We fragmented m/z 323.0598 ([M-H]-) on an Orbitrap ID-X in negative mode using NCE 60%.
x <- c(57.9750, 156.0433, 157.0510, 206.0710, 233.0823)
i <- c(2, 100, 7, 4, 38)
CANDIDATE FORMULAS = C10H14ClF5N2O2 (+2.1 ppm), C7H16Cl2F2N6O2 (-2.8 ppm), C16H12N4O2S (-3.1 ppm); 46 CHNOPSFCl formulas within 5 ppm
FORMULA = C16H12N4O2S
FRAGMENTS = 233.0823 C14H9N4-; 157.0510 C8H5N4-; 156.0433 C8H4N4-
RDBE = 13
SMILES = O=C(O)CSc1nnc2n(-c3ccccc3)c3ccccc3n12
